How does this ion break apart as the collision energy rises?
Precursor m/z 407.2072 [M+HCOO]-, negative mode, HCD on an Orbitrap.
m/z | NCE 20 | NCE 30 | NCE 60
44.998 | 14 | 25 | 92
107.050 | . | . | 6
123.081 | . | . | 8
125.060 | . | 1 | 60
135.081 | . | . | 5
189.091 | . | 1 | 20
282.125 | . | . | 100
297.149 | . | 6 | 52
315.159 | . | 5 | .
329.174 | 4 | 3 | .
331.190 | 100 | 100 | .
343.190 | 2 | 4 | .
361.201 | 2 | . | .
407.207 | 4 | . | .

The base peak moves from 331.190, C20H27O4-, at the lowest energy to 282.125, C18H18O3-, at the highest.
Q: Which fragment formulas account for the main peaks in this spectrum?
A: 331.190 C20H27O4-; 297.149 C19H21O3-; 282.125 C18H18O3-; 189.091 C12H13O2-; 125.060 C7H9O2-
Q: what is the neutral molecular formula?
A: C21H30O5
Q: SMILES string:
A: CC12CCC(=O)C=C1CCC1C2C(O)CC2(C)C1CCC2(O)C(=O)CO
Q: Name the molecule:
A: hydrocortisone
